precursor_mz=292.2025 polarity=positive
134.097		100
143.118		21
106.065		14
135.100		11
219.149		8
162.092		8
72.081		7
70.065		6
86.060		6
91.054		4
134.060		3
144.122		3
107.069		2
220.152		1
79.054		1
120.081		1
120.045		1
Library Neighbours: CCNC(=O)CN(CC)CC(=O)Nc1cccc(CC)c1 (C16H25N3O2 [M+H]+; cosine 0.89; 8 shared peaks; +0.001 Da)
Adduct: [M+H]+
Candidate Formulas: C16H25N3O2 (+1.9 ppm), C14H30NO3P (-3.8 ppm), C15H30ClNO2 (-4.4 ppm), C11H26ClN7 (+4.8 ppm), C13H29N3O2S (-9.7 ppm); 8 CHNOPSFCl formulas within 10 ppm
Formula: C16H25N3O2
Groups: amide; tertiary amine; benzene ring
Smiles: CCN(CC(=O)N(C)C)CC(=O)N(CC)c1ccccc1
Name: 2-{[(dimethylcarbamoyl)methyl](ethyl)amino}-N-ethyl-N-phenylacetamide
Instrument: Bruker timsTOF Pro 2
Collision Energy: 40 eV
Ccs: 172.0
